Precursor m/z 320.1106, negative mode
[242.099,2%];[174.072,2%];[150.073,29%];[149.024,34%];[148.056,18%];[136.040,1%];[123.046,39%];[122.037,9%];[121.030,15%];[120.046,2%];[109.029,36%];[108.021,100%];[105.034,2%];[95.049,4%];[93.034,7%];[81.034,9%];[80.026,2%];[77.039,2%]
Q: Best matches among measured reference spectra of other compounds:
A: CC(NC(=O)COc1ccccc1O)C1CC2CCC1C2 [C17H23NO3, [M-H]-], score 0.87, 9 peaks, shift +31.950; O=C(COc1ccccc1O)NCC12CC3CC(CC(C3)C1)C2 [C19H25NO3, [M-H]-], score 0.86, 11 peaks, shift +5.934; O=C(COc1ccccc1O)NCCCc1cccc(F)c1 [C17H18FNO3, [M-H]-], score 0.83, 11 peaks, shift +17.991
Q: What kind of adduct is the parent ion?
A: [M-H]-
Q: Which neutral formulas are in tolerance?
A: C12H23N3O3S2 (-0.6 ppm), C17H17F2NO3 (+0.7 ppm), C11H20ClN5O4 (-7.8 ppm), C10H20FN7S2 (-8.4 ppm), C9H18F3N3O6 (+9.7 ppm); 48 CHNOPSFCl formulas within 10 ppm
Q: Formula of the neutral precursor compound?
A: C17H17F2NO3
Q: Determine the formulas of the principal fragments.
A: 150.073 C9H9FN-, 149.024 C8H5O3-, 148.056 C9H7FN-, 123.046 C7H7O2-, 121.030 C7H5O2-, 109.029 C6H5O2-, 108.021 C6H4O2-, 81.034 C5H5O-
Q: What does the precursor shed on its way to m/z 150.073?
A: C8H7FO3
Q: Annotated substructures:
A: amide; phenol; benzene ring; aryl fluoride
Q: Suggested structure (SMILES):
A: CC(CNC(=O)COc1ccccc1O)c1ccc(F)cc1F
Q: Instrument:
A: Bruker timsTOF Pro 2
Q: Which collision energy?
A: 40 eV
Q: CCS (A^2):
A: 169.1
